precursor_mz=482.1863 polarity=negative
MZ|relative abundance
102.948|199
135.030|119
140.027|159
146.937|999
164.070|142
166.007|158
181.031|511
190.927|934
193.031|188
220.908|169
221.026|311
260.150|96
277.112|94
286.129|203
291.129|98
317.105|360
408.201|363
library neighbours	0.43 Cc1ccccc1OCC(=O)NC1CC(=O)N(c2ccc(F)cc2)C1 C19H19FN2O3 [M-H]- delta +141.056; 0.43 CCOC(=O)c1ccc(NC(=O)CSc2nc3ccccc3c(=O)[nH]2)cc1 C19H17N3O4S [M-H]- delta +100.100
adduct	[M-H]-
formula	C24H29N5O4S
precursor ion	C24H28N5O4S-
fragments	291.129 C14H19N4OS-, 277.112 C13H17N4OS-, 193.031 C8H7N3OS-, 181.031 C7H7N3OS-
smiles	CCOC(=O)c1ccc(NC(=O)CSc2cc(N3CCC(C(=O)NC4CC4)CC3)ncn2)cc1
name	ETHYL 4-[2-({6-[4-(CYCLOPROPYLCARBAMOYL)PIPERIDIN-1-YL]PYRIMIDIN-4-YL}SULFANYL)ACETAMIDO]BENZOATE
instrument	Orbitrap ID-X
collision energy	30% (normalized)
